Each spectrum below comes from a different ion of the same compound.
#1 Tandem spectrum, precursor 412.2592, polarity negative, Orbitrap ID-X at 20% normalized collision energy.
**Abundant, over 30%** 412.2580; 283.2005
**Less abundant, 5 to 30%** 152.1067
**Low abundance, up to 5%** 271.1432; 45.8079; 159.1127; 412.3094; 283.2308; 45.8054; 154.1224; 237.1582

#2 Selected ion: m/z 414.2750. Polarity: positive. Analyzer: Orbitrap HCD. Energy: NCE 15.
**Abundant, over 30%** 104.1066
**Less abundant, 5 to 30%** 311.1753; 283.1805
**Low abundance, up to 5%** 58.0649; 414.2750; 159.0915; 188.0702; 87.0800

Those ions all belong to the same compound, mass 413.2665 from 412.2592 as [M-H]-, 413.2677 from 414.2750 as [M+H]+.
Q: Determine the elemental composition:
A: C24H35N3O3
Q: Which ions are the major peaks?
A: from the [M-H]- precursor, 283.2005 C15H27N2O3-; 271.1432 C16H19N2O2-; 152.1067 C9H14NO-
Q: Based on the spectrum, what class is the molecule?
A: Amino acids, peptides, and analogues
Q: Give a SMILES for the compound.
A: CCOCCCNC(=O)C(Cc1c[nH]c2ccccc12)NC(=O)C1CCC(C)CC1
Q: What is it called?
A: N-(3-ETHOXYPROPYL)-3-(1H-INDOL-3-YL)-2-[(4-METHYLCYCLOHEXYL)FORMAMIDO]PROPANAMIDE
